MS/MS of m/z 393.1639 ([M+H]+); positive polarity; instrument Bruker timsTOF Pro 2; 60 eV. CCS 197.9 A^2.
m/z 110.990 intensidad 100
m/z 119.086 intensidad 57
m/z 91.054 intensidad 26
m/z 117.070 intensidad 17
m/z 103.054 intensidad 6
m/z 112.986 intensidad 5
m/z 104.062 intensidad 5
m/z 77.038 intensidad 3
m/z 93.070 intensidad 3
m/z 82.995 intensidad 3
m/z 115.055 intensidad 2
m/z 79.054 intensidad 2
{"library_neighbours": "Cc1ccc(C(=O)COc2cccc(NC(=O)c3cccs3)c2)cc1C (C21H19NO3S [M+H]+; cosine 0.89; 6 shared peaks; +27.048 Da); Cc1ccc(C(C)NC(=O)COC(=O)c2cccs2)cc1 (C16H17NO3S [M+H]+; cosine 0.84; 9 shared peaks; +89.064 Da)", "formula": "C23H24N2O2S", "fragments": "119.086 C9H11+, 117.070 C9H9+, 110.990 C5H3OS+, 104.062 C8H8+, 103.054 C8H7+, 91.054 C7H7+, 77.038 C6H5+", "diagnostic_ions": "91.054 = benzyl/tropylium, 77.038 = phenyl", "rdbe": "13", "groups": "amide; benzene ring; thiophene", "smiles": "Cc1cccc(C(C)NC(=O)C(Cc2ccccc2)NC(=O)c2cccs2)c1"}
